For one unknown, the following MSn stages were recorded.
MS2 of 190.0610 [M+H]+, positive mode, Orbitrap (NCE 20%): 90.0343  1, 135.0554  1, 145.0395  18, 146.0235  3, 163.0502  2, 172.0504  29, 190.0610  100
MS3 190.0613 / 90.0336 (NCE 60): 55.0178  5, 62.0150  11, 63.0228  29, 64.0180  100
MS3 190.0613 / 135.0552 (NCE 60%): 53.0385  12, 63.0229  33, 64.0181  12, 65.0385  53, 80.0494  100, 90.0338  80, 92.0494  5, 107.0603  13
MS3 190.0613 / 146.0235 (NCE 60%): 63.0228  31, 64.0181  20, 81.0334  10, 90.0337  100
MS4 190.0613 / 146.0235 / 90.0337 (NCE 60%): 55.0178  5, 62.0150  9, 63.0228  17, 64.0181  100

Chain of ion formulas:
C9H8N3O2+, minus C2HNO gives C7H7N2O+
C9H8N3O2+, minus CH4N2 gives C8H4NO2+, minus C2O2 gives C6H4N+
- Best-fit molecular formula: C9H7N3O2
- Structure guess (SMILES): O=C(O)c1ccccc1-n1cncn1
- Compound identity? 2-(1H-1,2,4-triazol-1-yl)benzoic acid
